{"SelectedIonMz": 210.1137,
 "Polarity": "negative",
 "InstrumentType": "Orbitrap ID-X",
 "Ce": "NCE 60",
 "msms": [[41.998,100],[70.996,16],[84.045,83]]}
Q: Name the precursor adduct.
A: [M-H]-
Q: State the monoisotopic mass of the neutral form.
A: 211.1208
Q: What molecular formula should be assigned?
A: C11H17NO3
Q: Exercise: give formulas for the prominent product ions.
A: 84.045 C4H6NO-, 41.998 CNO-
Q: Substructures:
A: carboxylic acid; amide
Q: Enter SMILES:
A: O=C(O)C1CCC(NC(=O)C2CC2)CC1
